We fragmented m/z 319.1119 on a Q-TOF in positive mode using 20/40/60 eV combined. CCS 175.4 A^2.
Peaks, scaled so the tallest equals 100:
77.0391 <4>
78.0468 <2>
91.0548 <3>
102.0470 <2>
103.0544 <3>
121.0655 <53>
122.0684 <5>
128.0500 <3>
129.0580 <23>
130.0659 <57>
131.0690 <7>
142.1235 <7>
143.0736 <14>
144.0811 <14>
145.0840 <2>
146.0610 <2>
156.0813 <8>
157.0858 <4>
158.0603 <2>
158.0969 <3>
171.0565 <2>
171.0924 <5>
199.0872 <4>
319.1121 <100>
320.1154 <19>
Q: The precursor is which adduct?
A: [M+H]+
Q: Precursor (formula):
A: C16H19N2O3S+
Q: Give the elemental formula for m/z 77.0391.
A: C6H5+
Q: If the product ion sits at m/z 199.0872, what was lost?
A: C4H8O2S
Q: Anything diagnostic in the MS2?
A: 77.0391 = phenyl
Q: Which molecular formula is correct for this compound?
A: C16H18N2O3S
Q: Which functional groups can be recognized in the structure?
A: amide, sulfone, benzene ring, pyridine
Q: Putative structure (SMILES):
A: CC1C(C)S(=O)(=O)CCN1C(=O)c1ccnc2ccccc12
Q: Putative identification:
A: 2,3-dimethyl-4-(quinoline-4-carbonyl)-1lambda6-thiomorpholine-1,1-dione
